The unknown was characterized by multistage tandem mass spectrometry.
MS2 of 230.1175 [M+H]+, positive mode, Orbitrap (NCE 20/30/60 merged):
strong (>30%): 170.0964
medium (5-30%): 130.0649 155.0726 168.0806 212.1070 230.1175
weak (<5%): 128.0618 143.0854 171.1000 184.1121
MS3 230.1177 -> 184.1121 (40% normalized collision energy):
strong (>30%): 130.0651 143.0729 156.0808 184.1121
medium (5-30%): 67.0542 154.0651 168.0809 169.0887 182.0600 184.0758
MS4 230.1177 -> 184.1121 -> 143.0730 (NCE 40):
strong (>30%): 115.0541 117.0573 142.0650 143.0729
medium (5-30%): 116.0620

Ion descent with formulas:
C14H16NO2+ -(CH2O2)-> C13H14N+ -(C3H5)-> C10H9N+
Which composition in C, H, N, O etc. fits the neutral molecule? C14H15NO2. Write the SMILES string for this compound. c12c([nH]c3ccccc13)C(CC(=O)O)CCC2. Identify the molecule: 2-(2,3,4,9-tetrahydro-1H-carbazol-1-yl)acetic acid.
